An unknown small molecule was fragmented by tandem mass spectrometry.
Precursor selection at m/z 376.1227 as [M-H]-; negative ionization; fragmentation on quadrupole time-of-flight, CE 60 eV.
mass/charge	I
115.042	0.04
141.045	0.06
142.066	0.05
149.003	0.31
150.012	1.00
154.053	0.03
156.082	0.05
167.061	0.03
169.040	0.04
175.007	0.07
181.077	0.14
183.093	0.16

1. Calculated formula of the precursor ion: C22H19ClN3O-
2. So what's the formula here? C22H20ClN3O
3. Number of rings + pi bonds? 14
4. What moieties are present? amide; benzene ring; indole; pyrrolidine; aryl chloride
5. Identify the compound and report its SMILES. Cn1cc(C2CCN(C(=O)c3[nH]c4ccccc4c3Cl)C2)c2ccccc21
6. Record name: 3-[1-(3-chloro-1H-indole-2-carbonyl)pyrrolidin-3-yl]-1-methyl-1H-indole
